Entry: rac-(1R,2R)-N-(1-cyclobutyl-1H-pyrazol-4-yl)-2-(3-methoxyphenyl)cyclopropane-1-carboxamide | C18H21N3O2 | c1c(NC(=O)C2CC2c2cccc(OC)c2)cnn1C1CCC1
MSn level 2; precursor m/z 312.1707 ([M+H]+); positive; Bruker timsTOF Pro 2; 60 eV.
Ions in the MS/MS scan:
91.055 39 C7H7+
115.055 62 C9H7+
127.055 27 C10H7+
128.062 15 C10H8+
131.050 76 C9H7O+
132.057 50 C7H6N3+
144.058 29 C8H6N3+
160.053 100 C8H6N3O+
